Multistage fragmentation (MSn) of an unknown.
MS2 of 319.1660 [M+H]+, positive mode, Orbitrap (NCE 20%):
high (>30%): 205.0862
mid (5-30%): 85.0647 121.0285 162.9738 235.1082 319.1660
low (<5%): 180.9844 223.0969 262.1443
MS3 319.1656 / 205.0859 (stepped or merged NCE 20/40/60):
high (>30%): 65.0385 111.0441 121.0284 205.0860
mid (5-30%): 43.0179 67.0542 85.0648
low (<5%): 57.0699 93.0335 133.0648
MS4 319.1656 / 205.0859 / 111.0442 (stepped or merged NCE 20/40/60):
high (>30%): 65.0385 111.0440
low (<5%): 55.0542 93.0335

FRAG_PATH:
C17H23N2O4+, minus C5H10N2O gives C12H13O3+
- Give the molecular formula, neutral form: C17H22N2O4
- Structure, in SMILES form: CN1CCN(C(=O)c2cccc(OCC3CCCO3)c2)CC1=O
